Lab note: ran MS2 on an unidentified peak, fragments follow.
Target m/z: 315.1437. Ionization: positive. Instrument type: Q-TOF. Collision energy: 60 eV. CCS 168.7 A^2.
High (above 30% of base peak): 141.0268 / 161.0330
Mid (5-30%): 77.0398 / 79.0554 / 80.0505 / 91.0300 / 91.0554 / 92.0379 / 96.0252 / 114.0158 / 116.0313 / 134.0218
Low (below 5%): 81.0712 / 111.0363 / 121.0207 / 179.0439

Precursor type [M+H]+; M(neutral) = 315.1437 - 1.0073 = 314.1364 Da.
Accurate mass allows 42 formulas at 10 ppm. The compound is C14H17F3N4O (+3.1 ppm, 7 rings plus double bonds).
Annotated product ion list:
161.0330 C6H4F3N2+, loss of C8H14N2O
81.0712 C6H9+, loss of C8H9F3N4O
Parts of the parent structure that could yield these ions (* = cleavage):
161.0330 *c1nc(C)cc(C(F)(F)F)n1
It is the C14H17F3N4O compound drawn as Cc1cc(C(F)(F)F)nc(C(=O)N2CC(N)C3(CCC3)C2)n1.
